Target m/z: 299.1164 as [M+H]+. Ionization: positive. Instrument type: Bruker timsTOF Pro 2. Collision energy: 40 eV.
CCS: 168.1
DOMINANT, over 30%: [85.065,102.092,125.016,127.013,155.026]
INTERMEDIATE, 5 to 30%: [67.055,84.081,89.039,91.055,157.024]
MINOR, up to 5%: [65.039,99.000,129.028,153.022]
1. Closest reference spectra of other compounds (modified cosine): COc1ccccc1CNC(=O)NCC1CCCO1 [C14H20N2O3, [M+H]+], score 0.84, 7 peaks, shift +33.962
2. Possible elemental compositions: C14H19ClN2O3 (+2.4 ppm), C12H24ClO4P (-3.2 ppm), C10H12F2N8O (-3.7 ppm), C13H24Cl2O3 (-3.8 ppm), C17H15FN2O2 (-8.8 ppm); 38 CHNOPSFCl formulas within 10 ppm
3. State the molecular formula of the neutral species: C14H19ClN2O3
4. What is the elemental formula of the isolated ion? C14H20ClN2O3+
5. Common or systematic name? 1-[(4-chloro-2-methoxyphenyl)methyl]-3-[(oxolan-2-yl)methyl]urea
6. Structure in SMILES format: COc1cc(Cl)ccc1CNC(=O)NCC1CCCO1
